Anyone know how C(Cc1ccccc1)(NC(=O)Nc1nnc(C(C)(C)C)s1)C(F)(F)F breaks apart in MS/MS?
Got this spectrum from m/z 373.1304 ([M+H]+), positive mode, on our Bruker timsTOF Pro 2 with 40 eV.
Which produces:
75.001   39
102.012   321
116.053   30
127.992   74
141.049   22
143.052   49
158.075   1000
160.071   54
184.055   274
